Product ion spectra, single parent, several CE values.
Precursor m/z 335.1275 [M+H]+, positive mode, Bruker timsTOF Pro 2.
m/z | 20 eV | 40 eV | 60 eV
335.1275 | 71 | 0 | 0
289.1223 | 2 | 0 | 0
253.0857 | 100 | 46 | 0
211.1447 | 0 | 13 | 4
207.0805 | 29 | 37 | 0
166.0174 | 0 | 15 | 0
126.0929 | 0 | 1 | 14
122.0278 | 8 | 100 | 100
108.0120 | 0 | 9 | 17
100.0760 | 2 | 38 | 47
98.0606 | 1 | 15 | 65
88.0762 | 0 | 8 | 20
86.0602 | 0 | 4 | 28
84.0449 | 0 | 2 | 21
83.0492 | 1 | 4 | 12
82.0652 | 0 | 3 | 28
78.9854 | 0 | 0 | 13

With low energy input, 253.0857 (C8H17N2O5S+) is the prominent product ion; with high energy input, 122.0278 (C3H8NO2S+) is.
Q: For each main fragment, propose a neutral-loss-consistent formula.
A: 253.0857 C8H17N2O5S+, 211.1447 C11H19N2O2+, 207.0805 C7H15N2O3S+, 166.0174 C4H8NO4S+, 126.0929 C7H12NO+, 122.0278 C3H8NO2S+, 108.0120 C2H6NO2S+, 100.0760 C5H10NO+
Q: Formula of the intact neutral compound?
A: C13H22N2O6S
Q: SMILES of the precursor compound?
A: CS(=O)(=O)N(CC(=O)O)CC1CN(C(=O)CC2CC2)CCO1
